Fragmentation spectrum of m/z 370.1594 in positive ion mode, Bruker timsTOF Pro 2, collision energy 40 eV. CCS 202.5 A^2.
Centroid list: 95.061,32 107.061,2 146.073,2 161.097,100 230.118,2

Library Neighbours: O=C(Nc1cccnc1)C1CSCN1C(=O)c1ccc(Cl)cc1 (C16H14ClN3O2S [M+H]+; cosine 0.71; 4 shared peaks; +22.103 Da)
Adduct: [M+H]+
Formula: C20H23N3O2S
Precursor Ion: C20H24N3O2S+
Name: 3-(4-tert-butylbenzoyl)-N-(pyridin-4-yl)-1,3-thiazolidine-4-carboxamide
Smiles: CC(C)(C)c1ccc(C(=O)N2CSCC2C(=O)Nc2ccncc2)cc1
